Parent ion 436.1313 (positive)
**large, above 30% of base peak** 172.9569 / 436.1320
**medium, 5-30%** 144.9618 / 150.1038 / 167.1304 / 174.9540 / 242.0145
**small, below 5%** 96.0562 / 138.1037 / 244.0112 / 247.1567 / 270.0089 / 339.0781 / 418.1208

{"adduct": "[M+H]+", "neutral_mass": "435.1229", "candidate_formulas": "C12H22F4N7O2PS (+2.5 ppm), C20H23Cl2N5O2 (+2.6 ppm), C19H27Cl2NO6 (+5.7 ppm); 228 CHNOPSFCl formulas within 10 ppm", "formula": "C20H23Cl2N5O2", "precursor_ion": "C20H24Cl2N5O2+", "fragments": "242.0145 C11H10Cl2NO+; 172.9569 C7H3Cl2O+; 167.1304 C8H15N4+; 144.9618 C6H3Cl2+; 138.1037 C7H12N3+", "smiles": "O=C(NCc1nnc2n1CCCCC2)C1CCCN1C(=O)c1cc(Cl)ccc1Cl", "name": "1-(2,5-dichlorobenzoyl)-N-({5H,6H,7H,8H,9H-[1,2,4]triazolo[4,3-a]azepin-3-yl}methyl)pyrrolidine-2-carboxamide", "instrument": "Bruker timsTOF Pro 2", "collision_energy": "20/40/60 eV combined", "ccs": "201.7"}
